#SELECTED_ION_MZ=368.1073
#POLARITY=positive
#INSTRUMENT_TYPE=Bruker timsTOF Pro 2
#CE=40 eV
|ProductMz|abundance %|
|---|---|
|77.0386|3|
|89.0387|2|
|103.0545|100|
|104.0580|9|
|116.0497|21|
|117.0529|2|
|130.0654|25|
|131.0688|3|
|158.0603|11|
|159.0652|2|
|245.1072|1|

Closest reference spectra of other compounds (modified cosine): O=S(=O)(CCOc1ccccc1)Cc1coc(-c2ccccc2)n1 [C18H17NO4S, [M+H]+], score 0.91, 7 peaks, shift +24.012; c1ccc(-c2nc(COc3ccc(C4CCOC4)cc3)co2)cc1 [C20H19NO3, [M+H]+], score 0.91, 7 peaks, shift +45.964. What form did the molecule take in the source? [M+H]+. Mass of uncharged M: 367.0991. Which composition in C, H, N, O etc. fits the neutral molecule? C19H17N3O3S. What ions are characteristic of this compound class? 77.0386 = phenyl. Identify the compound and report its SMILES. CN(Cc1coc(-c2ccccc2)n1)S(=O)(=O)Cc1ccccc1C#N.
